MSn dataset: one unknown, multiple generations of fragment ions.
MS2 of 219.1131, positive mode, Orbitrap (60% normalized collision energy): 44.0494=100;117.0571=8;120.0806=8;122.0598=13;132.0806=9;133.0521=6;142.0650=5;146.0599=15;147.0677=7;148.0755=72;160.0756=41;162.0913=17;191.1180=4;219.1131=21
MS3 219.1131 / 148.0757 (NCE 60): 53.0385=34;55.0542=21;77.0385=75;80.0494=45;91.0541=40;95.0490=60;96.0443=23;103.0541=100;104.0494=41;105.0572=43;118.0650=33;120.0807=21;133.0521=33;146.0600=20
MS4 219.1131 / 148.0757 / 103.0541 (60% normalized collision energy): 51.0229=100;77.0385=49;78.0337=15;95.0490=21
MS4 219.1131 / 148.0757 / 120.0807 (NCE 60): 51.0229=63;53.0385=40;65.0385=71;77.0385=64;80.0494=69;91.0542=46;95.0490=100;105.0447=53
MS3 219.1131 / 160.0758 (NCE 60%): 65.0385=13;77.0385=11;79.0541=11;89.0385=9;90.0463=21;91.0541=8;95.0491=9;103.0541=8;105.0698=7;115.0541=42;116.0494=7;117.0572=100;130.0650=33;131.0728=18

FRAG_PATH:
C12H15N2O2+, minus C3H5NO gives C9H10NO+, minus CH3NO gives C8H7+
C12H15N2O2+, minus C3H5NO gives C9H10NO+, minus CO gives C8H10N+
C12H15N2O2+, minus C2H5NO gives C10H10NO+
- What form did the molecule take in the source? [M+H]+
- Determine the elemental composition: C12H14N2O2
- Structural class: Alkaloids and derivatives > Lupin alkaloids
- Resolved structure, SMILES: O=CN1CC2CC(C1)c1cccc(=O)n1C2
- Proper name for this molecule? N-Formylcytisine
- Family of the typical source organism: Fabaceae
